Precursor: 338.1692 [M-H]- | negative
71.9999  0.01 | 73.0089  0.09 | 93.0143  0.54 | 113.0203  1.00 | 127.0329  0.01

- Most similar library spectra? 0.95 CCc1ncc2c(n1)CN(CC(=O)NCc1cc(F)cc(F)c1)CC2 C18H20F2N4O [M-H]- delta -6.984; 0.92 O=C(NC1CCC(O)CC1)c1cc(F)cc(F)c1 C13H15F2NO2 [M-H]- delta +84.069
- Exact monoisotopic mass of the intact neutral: 339.1758
- Possible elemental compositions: C12H21N9O3 (-0.8 ppm), C14H24F3N3O3 (-1.5 ppm), C17H23F2N3O2 (+1.9 ppm); 32 CHNOPSFCl formulas within 10 ppm
- What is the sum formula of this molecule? C17H23F2N3O2
- Ion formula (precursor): C17H22F2N3O2-
- Which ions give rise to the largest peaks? 113.0203 C6H3F2-, 93.0143 C6H2F-, 73.0089 C6H-
- Inferred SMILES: O=C(NC)C(NC(=O)CN1CCC(C)CC1)c1ccc(F)c(F)c1
- MS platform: Bruker timsTOF Pro 2
- Energy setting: 60 eV
- CCS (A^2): 183.3
